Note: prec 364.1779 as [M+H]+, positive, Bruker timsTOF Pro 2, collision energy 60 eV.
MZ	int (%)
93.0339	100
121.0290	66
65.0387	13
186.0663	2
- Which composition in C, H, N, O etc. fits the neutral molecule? C20H21N5O2
- Identify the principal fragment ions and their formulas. 121.0290 C7H5O2+; 93.0339 C6H5O+; 65.0387 C5H5+
- Predicted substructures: amide, benzene ring, pyrazole
- Structure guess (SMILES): Cc1ccc(-n2nccc2NC(=O)c2cccc(OC3CCCC3)c2)nn1
